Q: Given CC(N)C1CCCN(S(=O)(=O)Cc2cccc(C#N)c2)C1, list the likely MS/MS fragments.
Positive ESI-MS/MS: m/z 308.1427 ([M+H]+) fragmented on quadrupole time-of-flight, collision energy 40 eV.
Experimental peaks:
89.039:7 96.081:2 116.050:100 159.092:5 198.115:2 199.123:2 227.154:7
CCS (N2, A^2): 174.7
